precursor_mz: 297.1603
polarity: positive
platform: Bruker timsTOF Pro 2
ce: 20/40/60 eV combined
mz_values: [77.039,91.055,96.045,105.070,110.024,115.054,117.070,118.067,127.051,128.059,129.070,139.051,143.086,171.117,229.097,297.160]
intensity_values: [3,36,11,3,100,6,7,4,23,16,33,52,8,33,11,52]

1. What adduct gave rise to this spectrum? [M+H]+
2. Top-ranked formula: C18H20N2O2
3. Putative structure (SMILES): Cc1cc(C(=O)N2CC(c3ccccc3)C3CCCC32)no1
4. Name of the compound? 5-methyl-3-{3-phenyl-octahydrocyclopenta[b]pyrrole-1-carbonyl}-1,2-oxazole
